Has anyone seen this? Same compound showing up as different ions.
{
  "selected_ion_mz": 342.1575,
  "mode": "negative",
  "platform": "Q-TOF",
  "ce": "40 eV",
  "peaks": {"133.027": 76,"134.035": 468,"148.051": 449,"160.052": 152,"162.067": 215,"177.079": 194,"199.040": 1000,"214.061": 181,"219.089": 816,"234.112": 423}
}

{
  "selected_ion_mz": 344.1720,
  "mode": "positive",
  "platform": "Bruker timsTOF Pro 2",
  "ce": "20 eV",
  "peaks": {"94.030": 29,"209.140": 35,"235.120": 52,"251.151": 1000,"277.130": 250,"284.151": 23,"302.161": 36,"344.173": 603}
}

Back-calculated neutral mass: 343.1648 from 342.1575 as [M-H]-; 343.1647 from 344.1720 as [M+H]+.
{"formula": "C17H21N5O3", "fragments": "from the [M-H]- precursor, 219.089 C10H11N4O2-, 214.061 C11H8N3O2-, 162.067 C8H8N3O-, 148.051 C7H6N3O-, 134.035 C6H4N3O-", "smiles": "COc1ccc(NC(=O)c2ccc[nH]2)c(N2CCN(C(C)=O)CC2)n1"}
